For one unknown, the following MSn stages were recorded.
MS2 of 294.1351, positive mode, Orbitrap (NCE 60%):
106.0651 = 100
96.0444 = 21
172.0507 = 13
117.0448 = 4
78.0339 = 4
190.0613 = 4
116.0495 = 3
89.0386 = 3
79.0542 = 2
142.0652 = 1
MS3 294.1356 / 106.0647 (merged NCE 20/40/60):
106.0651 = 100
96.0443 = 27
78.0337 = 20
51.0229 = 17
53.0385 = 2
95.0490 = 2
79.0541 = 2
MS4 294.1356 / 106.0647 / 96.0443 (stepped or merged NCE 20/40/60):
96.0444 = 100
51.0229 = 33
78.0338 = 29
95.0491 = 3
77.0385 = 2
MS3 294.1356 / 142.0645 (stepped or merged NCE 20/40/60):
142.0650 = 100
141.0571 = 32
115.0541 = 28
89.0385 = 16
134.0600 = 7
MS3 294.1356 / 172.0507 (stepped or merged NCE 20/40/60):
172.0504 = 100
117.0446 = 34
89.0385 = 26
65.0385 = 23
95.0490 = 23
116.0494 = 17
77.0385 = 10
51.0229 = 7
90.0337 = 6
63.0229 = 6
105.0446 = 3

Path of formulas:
C16H16N5O+, minus C9H8N4O gives C7H8N+
C16H16N5O+, minus C7H10N2 gives C9H6N3O+
What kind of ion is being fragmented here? [M+H]+. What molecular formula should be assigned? C16H15N5O. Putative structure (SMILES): n1(-c2ccccc2)ncc(C(=O)NC(C)c2ccccn2)n1.
